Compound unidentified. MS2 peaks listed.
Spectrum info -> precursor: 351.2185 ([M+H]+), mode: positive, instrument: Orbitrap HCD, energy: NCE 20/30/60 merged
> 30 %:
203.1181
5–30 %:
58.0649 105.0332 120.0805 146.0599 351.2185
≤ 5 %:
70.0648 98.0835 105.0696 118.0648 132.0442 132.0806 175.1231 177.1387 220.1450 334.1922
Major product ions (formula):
203.1181 C12H15N2O+, 146.0599 C9H8NO+, 120.0805 C8H10N+, 105.0332 C7H5O+, 58.0649 C3H8N+
Name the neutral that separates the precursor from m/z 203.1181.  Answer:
C9H12N2
Telltale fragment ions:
105.0332 = benzoyl
From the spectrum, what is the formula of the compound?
C21H26N4O
Molecular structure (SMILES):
CN1CCN(c2ccc(C(=O)Nc3ccc(C4CC4N)cc3)cc2)CC1
